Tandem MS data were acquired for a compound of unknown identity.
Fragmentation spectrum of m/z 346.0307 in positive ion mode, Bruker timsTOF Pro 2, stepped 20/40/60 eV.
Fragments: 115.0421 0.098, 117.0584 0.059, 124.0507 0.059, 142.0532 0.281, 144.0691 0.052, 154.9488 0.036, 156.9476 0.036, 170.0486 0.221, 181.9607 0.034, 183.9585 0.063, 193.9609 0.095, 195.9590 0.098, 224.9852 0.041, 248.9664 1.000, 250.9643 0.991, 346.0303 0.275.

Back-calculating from [M+H]+, 346.0307 - 1.0073 yields a neutral mass of 345.0234 Da.
Allowing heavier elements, C14H12BrN5O fits at +2.6 ppm (RDBE 11).
Fragment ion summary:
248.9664 C10H6BrN2O+, loss of C4H7N3
170.0486 C8H4N5+, loss of C6H9BrO
154.9488 C6H4Br+, loss of C8H9N5O
144.0691 C9H8N2+, loss of C5H5BrN3O
142.0532 C9H6N2+, loss of C5H7BrN3O
124.0507 C5H6N3O+, loss of C9H7BrN2
Annotation: Cn1nccc1NC(=O)c1cn(-c2ccc(Br)cc2)cn1, C14H12BrN5O
